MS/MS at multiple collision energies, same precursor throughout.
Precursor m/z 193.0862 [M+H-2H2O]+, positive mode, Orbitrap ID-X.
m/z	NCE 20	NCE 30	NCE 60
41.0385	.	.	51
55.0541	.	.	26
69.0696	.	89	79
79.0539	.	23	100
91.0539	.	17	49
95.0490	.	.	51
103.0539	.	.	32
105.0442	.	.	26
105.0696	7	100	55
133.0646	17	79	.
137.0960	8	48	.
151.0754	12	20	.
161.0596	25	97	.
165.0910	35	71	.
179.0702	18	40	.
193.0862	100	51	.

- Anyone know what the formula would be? C11H16O5
- Which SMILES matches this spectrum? COc1cc(=O)oc(C(C)C(C)O)c1CO
- Putative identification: (7S,8R)-(-)-Chlamydospordiol
- Most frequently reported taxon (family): Nectriaceae
